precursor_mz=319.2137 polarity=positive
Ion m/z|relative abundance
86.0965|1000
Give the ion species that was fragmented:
[M+H]+
Give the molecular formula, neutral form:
C17H26N4O2
Ion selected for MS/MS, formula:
C17H27N4O2+
Annotate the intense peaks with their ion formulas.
86.0965 C5H12N+
Tentative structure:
CCN(CC)CC(=O)N1CCN(C(=O)c2ccnc(C)c2)CC1
Instrument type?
Bruker timsTOF Pro 2
Collision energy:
60 eV
CCS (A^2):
178.9
